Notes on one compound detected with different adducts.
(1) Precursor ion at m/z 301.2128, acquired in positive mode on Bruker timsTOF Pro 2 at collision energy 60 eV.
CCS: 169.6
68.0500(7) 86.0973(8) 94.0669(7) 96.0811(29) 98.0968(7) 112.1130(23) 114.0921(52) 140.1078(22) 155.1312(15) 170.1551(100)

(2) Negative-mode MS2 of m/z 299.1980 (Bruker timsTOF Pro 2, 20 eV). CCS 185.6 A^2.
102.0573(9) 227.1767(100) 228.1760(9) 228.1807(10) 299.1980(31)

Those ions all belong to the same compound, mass 300.2055 from 301.2128 as [M+H]+; 300.2053 from 299.1980 as [M-H]-.
Formula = C15H28N2O4
Fragments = from the [M-H]- precursor, 102.0573 C4H8NO2-
Smiles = CC1CN(C(C(=O)N(C)CCC(=O)O)C(C)C)CC(C)O1
